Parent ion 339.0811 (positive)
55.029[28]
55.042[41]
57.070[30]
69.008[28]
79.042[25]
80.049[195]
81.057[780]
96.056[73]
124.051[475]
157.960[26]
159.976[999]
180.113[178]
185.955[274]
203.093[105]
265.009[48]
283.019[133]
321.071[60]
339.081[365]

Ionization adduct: [M+H]+. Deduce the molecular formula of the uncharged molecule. C14H19BrN4O. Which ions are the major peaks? 159.976 C5H7BrN+; 124.051 C5H6N3O+; 81.057 C5H7N+. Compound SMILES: CCC(C)n1nc(NC(=O)c2cc(Br)cn2C)cc1C. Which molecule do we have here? 4-bromo-N-[1-(butan-2-yl)-5-methyl-1H-pyrazol-3-yl]-1-methyl-1H-pyrrole-2-carboxamide. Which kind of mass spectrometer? Orbitrap ID-X, MSn scans merged into one pseudo-MS2. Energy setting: stepped or merged NCE 20/30/40/60.
